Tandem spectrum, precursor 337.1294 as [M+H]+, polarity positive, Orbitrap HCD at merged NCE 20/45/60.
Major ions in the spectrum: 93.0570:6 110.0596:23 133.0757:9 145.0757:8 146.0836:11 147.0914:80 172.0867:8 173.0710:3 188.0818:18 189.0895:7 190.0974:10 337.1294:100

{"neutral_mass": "336.1222", "precursor_ion": "C18H17N4O3+", "formula": "C18H16N4O3", "smiles": "Cc1ccn2c(C(=O)NN=Cc3ccc4c(c3)OCO4)c(C)nc2c1"}
